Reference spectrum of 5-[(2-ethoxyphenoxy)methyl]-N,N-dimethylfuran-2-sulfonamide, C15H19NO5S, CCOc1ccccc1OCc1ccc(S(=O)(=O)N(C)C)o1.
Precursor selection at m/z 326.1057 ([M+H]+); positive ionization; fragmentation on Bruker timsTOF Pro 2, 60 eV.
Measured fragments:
mz 77.039 intens 6
mz 79.054 intens 5
mz 89.039 intens 8
mz 91.055 intens 3
mz 103.054 intens 11
mz 105.070 intens 7
mz 115.054 intens 100
mz 123.044 intens 8
mz 124.076 intens 5
mz 131.050 intens 12
mz 133.065 intens 2
mz 143.049 intens 6
mz 159.045 intens 2
mz 160.052 intens 3
mz 161.060 intens 3
CCS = 170.3
